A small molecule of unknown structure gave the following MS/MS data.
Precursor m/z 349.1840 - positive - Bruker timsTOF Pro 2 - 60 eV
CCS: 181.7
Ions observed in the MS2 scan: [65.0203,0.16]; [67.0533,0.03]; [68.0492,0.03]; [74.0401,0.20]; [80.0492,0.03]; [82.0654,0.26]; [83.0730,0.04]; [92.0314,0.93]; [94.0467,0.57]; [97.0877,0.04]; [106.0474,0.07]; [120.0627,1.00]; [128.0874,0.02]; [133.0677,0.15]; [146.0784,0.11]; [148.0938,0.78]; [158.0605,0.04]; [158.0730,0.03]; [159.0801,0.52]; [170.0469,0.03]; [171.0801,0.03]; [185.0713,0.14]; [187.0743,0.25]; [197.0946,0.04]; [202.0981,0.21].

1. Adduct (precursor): [M+H]+
2. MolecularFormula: C18H22F2N4O
3. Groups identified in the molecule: methoxy, tertiary amine, aniline nitrogen, benzene ring, piperidine, pyrimidine
4. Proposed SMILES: COc1ccc(-c2ccnc(NC3CCN(CC(F)F)CC3)n2)cc1
